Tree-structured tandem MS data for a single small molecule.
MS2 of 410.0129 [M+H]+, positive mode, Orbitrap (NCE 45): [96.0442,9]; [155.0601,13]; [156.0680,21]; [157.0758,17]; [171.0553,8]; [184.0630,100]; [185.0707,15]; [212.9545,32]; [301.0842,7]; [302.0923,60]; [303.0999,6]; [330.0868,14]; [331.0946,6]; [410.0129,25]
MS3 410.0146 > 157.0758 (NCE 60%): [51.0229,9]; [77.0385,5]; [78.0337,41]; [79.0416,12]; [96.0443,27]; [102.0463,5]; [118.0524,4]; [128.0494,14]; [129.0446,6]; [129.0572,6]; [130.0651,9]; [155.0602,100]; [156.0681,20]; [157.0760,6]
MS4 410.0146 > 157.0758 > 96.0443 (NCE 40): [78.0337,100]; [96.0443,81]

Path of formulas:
C19H13BrN3O3+ -(C9H4BrNO3)-> C10H9N2+
Q: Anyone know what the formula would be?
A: C19H12BrN3O3
Q: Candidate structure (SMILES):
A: c12ccccn1c(N=Cc1cc3c(cc1Br)OCO3)c(-c1ccco1)n2
Q: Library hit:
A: N-[(6-bromo-1,3-benzodioxol-5-yl)methylene]-N-[2-(2-furyl)imidazo[1,2-a]pyridin-3-yl]amine
